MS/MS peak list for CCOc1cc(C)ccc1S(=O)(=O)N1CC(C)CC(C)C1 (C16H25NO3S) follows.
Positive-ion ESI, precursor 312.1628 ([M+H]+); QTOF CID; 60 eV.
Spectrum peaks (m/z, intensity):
77.0387, 999 / 107.0495, 770 / 79.0544, 294 / 123.0446, 97 / 98.0968, 66 / 91.0545, 64 / 112.1124, 44 / 70.0652, 26 / 95.0492, 24
